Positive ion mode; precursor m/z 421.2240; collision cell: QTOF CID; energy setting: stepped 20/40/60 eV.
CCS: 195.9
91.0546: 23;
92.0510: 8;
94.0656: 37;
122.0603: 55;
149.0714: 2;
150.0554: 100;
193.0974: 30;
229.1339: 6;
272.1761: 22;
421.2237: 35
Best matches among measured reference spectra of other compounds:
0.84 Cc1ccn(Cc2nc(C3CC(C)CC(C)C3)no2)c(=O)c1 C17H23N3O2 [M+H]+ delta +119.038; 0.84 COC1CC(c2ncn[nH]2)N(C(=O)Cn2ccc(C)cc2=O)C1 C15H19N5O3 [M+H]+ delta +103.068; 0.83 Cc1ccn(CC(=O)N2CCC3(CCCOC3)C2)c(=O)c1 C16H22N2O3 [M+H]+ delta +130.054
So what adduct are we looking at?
[M+H]+
Enter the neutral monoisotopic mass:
420.2161
Formulas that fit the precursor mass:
C18H33ClF4N2O2 (+0.1 ppm), C15H30FN8O3P (+1.1 ppm), C24H28N4O3 (+1.4 ppm), C22H27F3N4O (+7.2 ppm), C22H38Cl2O3 (-7.3 ppm); 102 CHNOPSFCl formulas within 10 ppm
Give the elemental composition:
C24H28N4O3
What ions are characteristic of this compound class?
91.0546 = benzyl/tropylium
Give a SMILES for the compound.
n1(Cc2ccccc2)nc(C)c(C2COCCN2C(=O)Cn2ccc(C)cc2=O)c1C
